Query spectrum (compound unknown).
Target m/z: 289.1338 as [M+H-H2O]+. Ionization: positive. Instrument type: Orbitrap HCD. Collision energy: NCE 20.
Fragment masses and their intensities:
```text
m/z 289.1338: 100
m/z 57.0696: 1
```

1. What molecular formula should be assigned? C19H18N2O2
2. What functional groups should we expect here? ketone; aniline nitrogen; benzene ring
3. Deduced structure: Nc1ccccc1NC1=C2C(=O)c3ccccc3OC2CCC1
